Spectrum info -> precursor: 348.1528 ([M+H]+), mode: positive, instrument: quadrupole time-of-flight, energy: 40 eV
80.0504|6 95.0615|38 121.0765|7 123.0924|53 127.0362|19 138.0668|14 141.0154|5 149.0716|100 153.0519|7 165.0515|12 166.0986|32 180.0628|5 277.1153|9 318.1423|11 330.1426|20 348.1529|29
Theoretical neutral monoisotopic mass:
347.1445
Provide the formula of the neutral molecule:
C18H19F2N3O2
Neutral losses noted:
H2O (water) to 330.1426
Resolved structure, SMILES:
Cn1nc(C2CC2)cc1C(=O)NC1CCOC1c1ccc(F)c(F)c1
